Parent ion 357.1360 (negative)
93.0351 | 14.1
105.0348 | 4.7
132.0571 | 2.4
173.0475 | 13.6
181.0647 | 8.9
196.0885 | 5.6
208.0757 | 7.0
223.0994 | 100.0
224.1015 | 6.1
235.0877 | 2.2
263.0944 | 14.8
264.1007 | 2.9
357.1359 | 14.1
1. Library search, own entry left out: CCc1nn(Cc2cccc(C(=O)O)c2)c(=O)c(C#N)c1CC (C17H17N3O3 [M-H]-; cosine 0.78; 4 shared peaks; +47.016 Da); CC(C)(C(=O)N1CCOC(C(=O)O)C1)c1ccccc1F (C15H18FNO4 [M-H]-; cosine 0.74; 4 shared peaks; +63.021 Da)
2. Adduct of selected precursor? [M-H]-
3. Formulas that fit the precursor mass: C21H18N4O2 (+0.8 ppm), C14H28Cl2N2O4 (+1.9 ppm), C15H31ClO3S2 (+8.3 ppm), C17H14N10 (+8.3 ppm), C13H19FN6O5 (+8.9 ppm); 79 CHNOPSFCl formulas within 10 ppm
4. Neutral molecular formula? C21H18N4O2
5. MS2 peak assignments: 263.0944 C15H11N4O-; 223.0994 C13H11N4-; 208.0757 C14H10NO-; 181.0647 C13H9O-; 173.0475 C8H5N4O-; 105.0348 C7H5O-; 93.0351 C6H5O-
6. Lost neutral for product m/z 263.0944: C6H6O
7. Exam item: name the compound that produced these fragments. N-{3-methyl-1H-pyrazolo[3,4-b]pyridin-5-yl}-2-phenoxy-2-phenylacetamide
8. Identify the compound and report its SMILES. Cc1n[nH]c2ncc(NC(=O)C(Oc3ccccc3)c3ccccc3)cc12
9. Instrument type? Bruker timsTOF Pro 2
10. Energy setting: 20/40/60 eV combined
11. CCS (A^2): 193.9
